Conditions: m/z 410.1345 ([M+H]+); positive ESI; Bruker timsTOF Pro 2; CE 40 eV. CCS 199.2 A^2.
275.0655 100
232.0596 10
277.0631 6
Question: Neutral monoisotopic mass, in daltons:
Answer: 409.1260
Question: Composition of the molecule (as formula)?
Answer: C22H20FN3O2S
Question: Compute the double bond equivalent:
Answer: 14
Question: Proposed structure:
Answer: C#CCN(Cc1ccco1)C(=O)NC1CCCc2nc(-c3ccc(F)cc3)sc21
